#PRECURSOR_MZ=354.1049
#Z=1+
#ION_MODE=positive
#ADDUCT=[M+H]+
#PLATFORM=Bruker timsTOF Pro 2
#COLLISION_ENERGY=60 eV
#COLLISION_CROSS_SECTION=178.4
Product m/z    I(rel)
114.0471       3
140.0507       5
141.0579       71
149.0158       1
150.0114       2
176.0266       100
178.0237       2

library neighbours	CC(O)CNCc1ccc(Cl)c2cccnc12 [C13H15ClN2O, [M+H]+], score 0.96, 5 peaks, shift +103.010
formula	C16H20ClN3O2S
precursor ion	C16H21ClN3O2S+
rdbe	8
smiles	O=S(=O)(CCNCc1ccc(Cl)c2cccnc12)N1CCCC1
